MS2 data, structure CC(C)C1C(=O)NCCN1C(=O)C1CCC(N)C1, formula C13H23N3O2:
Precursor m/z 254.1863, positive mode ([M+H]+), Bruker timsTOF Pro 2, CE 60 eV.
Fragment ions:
65.038 ... 13 = C5H5+
67.054 ... 100 = C5H7+
69.070 ... 5 = C5H9+
70.029 ... 3 = C3H4NO+
72.045 ... 17 = C3H6NO+
72.081 ... 15 = C4H10N+
77.038 ... 4 = C6H5+
82.065 ... 3 = C5H8N+
84.081 ... 20 = C5H10N+
86.096 ... 4 = C5H12N+
87.055 ... 3 = C3H7N2O+
94.067 ... 4 = C6H8N+
95.050 ... 13 = C6H7O+
98.096 ... 9 = C6H12N+
100.064 ... 8 = C4H8N2O+
110.062 ... 4 = C6H8NO+
112.076 ... 11 = C6H10NO+
125.109 ... 4 = C7H13N2+
138.091 ... 43 = C8H12NO+
CCS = 162.6
